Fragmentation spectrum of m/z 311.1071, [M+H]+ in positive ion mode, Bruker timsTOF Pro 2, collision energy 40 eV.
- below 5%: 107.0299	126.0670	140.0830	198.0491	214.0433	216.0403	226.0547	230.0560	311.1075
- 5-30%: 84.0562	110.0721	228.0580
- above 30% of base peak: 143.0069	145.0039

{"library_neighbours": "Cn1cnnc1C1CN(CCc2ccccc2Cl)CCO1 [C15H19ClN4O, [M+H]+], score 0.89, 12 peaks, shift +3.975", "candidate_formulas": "C11H19FN2O5S (-0.2 ppm), C14H16ClFN4O (+0.5 ppm), C11H22N2O4S2 (-7.3 ppm); 56 CHNOPSFCl formulas within 10 ppm", "formula": "C14H16ClFN4O", "fragments": "214.0433 C10H10ClFNO+; 143.0069 C7H5ClF+; 84.0562 C3H6N3+", "smiles": "Cn1cnnc1C1CN(Cc2cccc(Cl)c2F)CCO1"}
